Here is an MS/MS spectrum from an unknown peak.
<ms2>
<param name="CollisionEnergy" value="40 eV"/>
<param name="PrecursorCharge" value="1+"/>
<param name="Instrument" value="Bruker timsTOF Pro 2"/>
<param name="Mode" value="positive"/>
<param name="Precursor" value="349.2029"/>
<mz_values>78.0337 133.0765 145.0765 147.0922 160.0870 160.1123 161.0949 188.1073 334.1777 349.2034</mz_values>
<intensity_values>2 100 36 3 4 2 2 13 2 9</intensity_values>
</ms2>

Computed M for [M+H]+: 349.2029 - 1.0073 = 348.1956
Candidate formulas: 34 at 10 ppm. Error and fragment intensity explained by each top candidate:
C18H25FN4O2 -1.5 ppm, 96%
C21H24N4O +1.8 ppm, 96%
C19H29N2O2P -3.0 ppm, 95%
C18H28N4OS -7.9 ppm, 96%
Coverage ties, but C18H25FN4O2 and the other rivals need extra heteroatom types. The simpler C21H24N4O is right (+1.8 ppm; RDBE 12).
Fragments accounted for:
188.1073 C12H14NO+, loss of C9H11N3
160.0870 C9H10N3+, loss of C12H15NO
147.0922 C9H11N2+, loss of C12H14N2O
145.0765 C9H9N2+, loss of C12H16N2O
133.0765 C8H9N2+, loss of C13H16N2O
Observed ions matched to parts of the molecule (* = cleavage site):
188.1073 *C(C)c1ccc2c(c1)C(C)(C)C(=O)N2
160.0870 *NCc1c(C)nc2ccccn12
147.0922 *Cc1c(C)nc2ccccn12
145.0765 *Cc1c(C)nc2ccccn12
Best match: Cc1nc2ccccn2c1CNC(C)c1ccc2c(c1)C(C)(C)C(=O)N2 [C21H24N4O]
